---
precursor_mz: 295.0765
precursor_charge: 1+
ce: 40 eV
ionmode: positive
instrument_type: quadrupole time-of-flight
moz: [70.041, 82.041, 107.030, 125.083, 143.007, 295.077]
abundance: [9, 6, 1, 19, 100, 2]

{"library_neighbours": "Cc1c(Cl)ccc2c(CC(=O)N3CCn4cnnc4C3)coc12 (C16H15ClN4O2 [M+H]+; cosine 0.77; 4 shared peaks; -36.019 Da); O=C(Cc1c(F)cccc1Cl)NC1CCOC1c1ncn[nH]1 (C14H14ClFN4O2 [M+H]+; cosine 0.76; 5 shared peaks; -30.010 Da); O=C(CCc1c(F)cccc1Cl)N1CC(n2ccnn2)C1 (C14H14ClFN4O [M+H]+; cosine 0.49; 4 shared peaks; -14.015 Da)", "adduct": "[M+H]+", "candidate_formulas": "C13H12ClFN4O (+2.9 ppm), C9H17ClF2O6 (+3.6 ppm), C9H16FN4O2PS (-8.0 ppm), C11H16FO6P (+8.1 ppm), C9H18F3O3PS (+8.8 ppm); 55 CHNOPSFCl formulas within 10 ppm", "formula": "C13H12ClFN4O", "smiles": "O=C(Cc1c(F)cccc1Cl)N1CCn2cnnc2C1", "name": "2-(2-chloro-6-fluorophenyl)-1-{5H,6H,7H,8H-[1,2,4]triazolo[4,3-a]pyrazin-7-yl}ethan-1-one"}
